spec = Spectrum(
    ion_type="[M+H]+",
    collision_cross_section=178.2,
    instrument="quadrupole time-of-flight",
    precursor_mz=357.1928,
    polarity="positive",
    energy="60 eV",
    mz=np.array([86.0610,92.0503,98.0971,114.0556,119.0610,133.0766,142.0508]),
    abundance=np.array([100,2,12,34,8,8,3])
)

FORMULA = C19H24N4O3
SMILES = O=C1COCCN1CC(=O)N1CCCC(Cn2cnc3ccccc32)C1
